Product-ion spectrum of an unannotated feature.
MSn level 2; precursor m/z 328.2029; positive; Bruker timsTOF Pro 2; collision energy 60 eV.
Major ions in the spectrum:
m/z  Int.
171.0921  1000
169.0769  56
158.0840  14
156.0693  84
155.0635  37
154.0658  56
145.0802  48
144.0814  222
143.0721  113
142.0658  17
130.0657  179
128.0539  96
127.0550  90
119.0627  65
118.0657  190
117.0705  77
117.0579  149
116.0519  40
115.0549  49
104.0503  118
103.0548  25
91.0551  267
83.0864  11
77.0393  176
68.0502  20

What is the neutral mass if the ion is [M+H]+? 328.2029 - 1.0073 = 327.1956 Da.
We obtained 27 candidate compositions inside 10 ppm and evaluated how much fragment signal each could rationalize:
C12H25N9S +0.8 ppm, 51%
C19H25N3O2 +2.9 ppm, 88%
C9H23F2N9O2 +4.1 ppm, 54%
C24H25N -9.4 ppm, 51%
Consensus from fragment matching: C19H25N3O2 (+2.9 ppm error, RDBE 9).
Given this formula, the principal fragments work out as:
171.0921 C11H11N2+, loss of C8H15NO2
169.0769 C11H9N2+, loss of C8H17NO2
156.0693 C10H8N2+, loss of C9H18NO2
154.0658 C11H8N+, loss of C8H18N2O2
77.0393 C6H5+, loss of C13H21N3O2; phenyl
Bond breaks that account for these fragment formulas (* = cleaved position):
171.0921 *CCc1ccn(-c2ccccc2)n1
169.0769 *CCc1ccn(-c2ccccc2)n1
156.0693 *Cc1ccn(-c2ccccc2)n1
77.0393 *c1ccccc1
Result: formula C19H25N3O2, SMILES c1ccc(-n2ccc(CCNC(=O)COC3CCCCC3)n2)cc1
